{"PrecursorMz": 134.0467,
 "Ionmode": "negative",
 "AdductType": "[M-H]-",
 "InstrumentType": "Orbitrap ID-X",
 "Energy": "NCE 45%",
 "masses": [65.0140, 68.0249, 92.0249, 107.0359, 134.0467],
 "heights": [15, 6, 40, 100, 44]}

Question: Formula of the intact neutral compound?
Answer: C5H5N5
Question: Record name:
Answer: adenine
Question: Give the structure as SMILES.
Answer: Nc1ncnc2nc[nH]c12
